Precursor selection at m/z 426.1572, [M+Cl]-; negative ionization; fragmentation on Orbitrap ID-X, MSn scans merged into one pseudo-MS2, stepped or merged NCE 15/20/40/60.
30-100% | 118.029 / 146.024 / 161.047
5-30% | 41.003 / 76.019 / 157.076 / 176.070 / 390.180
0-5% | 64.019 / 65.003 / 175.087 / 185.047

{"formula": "C23H25N3O3", "smiles": "CCC1=Nc2ccccc2N=C(NC(=O)C2CC2)C1c1ccc(OC)c(OC)c1"}
